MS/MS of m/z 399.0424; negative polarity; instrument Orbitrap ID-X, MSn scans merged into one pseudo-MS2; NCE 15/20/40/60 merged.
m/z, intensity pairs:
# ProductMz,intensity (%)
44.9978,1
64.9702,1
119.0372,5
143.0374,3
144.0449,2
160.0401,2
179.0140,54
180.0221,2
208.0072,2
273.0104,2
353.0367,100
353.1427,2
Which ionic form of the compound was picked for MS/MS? [M+HCOO]-. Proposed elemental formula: C15H15ClN2O4S. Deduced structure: CN(Cc1ccco1)S(=O)(=O)c1cc2c(cc1Cl)CCC(=O)N2.
